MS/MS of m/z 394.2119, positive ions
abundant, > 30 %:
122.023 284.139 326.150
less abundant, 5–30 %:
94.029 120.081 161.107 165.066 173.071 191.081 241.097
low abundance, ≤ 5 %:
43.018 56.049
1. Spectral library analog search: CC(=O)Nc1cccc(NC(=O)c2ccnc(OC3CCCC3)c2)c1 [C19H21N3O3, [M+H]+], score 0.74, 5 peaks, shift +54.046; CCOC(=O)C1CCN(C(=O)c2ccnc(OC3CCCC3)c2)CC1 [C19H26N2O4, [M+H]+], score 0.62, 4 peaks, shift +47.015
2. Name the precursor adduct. [M+H]+
3. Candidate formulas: C15H28F5N3O3 (-1.2 ppm), C23H27N3O3 (-1.6 ppm), C15H29ClFN7O2 (-2.3 ppm), C16H24FN9O2 (+2.4 ppm), C23H30ClF2N (+2.9 ppm); 31 CHNOPSFCl formulas within 5 ppm
4. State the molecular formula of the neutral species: C23H27N3O3
5. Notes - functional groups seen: amide, ketone, aniline nitrogen, benzene ring, pyridine, piperazine
6. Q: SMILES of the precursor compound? CC(=O)c1ccc(N2CCN(C(=O)c3ccnc(OC4CCCC4)c3)CC2)cc1
7. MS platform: Orbitrap ID-X
8. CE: NCE 15/20/60 merged
